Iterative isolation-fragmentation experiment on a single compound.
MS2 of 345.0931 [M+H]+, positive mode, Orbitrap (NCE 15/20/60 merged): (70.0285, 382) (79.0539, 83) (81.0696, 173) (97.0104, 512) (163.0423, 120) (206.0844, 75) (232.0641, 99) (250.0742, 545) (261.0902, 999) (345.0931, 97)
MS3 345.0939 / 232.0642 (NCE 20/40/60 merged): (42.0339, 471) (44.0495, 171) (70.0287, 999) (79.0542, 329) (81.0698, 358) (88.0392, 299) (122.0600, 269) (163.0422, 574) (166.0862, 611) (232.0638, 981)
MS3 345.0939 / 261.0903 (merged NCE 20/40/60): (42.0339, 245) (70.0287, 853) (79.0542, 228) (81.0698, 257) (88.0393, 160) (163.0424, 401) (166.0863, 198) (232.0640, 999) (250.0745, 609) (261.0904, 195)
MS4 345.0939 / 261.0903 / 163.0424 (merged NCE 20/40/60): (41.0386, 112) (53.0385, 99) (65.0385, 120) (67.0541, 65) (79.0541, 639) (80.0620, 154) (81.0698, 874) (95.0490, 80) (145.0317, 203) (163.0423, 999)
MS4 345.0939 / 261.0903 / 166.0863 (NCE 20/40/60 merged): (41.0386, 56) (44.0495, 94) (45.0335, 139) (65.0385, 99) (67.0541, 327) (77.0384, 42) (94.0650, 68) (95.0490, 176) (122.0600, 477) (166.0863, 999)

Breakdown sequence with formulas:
C14H21N2O4S2+, minus C5H7NS gives C9H14NO4S+
C14H21N2O4S2+, minus C4H4S gives C10H17N2O4S+, minus C4H6N2O gives C6H11O3S+
C14H21N2O4S2+, minus C4H4S gives C10H17N2O4S+, minus CH5NO2S gives C9H12NO2+
- Give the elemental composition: C14H20N2O4S2
- Connectivity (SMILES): O=C(NCc1cccs1)N1CCOC2(CCS(=O)(=O)CC2)C1
